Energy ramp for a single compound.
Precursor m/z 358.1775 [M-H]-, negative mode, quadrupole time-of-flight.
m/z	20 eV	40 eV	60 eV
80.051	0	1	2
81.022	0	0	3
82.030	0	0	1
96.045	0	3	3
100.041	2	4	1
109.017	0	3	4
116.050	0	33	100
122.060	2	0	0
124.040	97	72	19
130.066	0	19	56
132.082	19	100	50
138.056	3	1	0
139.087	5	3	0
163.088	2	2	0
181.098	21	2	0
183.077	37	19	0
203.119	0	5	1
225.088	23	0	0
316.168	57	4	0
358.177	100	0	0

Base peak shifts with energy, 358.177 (C19H24N3O4-) first, then 116.050 (C8H6N-) at the top of the ramp.
FRAGMENTS: 316.168 C17H22N3O3-; 225.088 C10H13N2O4-; 183.077 C8H11N2O3-; 181.098 C9H13N2O2-; 132.082 C9H10N-; 130.066 C9H8N-; 124.040 C6H6NO2-; 116.050 C8H6N-
FORMULA: C19H25N3O4
SMILES: CC(=O)N1CC(O)CC1C(=O)NC(C)C(=O)N1c2ccccc2CC1C
